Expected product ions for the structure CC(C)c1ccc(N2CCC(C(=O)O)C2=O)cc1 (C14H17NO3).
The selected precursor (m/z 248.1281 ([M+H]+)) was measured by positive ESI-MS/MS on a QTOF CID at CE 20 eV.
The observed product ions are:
<pre>
202.123 = 999 "C13H16NO+"
160.076 = 307 "C10H10NO+"
248.129 = 89 "C14H18NO3+"
230.118 = 52 "C14H16NO2+"
132.045 = 47 "C8H6NO+"
118.065 = 30 "C8H8N+"
160.113 = 25 "C11H14N+"
</pre>
Collision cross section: 160.4
